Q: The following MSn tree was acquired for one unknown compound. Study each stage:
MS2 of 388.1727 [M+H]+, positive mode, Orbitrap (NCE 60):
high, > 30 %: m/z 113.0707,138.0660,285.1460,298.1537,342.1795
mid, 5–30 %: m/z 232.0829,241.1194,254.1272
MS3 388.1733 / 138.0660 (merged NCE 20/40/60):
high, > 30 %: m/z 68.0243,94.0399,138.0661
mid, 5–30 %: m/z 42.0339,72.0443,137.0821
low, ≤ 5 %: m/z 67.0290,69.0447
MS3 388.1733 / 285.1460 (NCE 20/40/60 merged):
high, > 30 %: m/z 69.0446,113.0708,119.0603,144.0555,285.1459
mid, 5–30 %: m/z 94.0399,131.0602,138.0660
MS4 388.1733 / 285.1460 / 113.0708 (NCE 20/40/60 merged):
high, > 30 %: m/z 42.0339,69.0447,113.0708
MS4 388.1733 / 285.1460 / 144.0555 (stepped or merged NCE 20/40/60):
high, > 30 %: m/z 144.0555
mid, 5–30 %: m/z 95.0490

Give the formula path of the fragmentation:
C17H22N7O4+, minus C3H5NO3 gives C14H17N6O+
Question: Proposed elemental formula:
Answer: C17H21N7O4
Question: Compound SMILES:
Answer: O=[N+]([O-])c1ccc(Nc2nc(N3CCOCC3)nc(N3CCOCC3)n2)cc1
